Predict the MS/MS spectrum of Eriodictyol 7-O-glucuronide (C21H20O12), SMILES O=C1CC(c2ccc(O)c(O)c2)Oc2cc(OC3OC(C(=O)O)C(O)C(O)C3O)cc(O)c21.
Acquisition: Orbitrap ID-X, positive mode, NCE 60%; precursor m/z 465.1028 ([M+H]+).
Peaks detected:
- high (30-100%): 153.018; 163.039
- mid (5-30%): 135.044; 145.029; 171.029
- low (0-5%): 117.034; 179.034; 289.072
